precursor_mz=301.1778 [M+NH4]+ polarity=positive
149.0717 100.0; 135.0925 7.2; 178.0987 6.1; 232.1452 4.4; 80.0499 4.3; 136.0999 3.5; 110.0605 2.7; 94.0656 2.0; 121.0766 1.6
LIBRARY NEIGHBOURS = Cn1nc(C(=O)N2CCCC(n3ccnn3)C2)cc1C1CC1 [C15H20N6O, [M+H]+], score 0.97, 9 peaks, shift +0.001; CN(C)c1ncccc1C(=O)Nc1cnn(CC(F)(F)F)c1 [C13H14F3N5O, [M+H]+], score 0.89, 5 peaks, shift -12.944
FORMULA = C15H17N5O
PRECURSOR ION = C15H21N6O+
FRAGMENTS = 178.0987 C9H12N3O+, 149.0717 C8H9N2O+, 136.0999 C8H12N2+, 135.0925 C8H11N2+, 80.0499 C5H6N+
SMILES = Cn1ccnc1C1OCCC1CNc1cnccc1C#N
NAME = 3-({[(2R,3S)-2-(1-methyl-1H-imidazol-2-yl)oxolan-3-yl]methyl}amino)pyridine-4-carbonitrile
INSTRUMENT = Bruker timsTOF Pro 2
COLLISION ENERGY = 40 eV
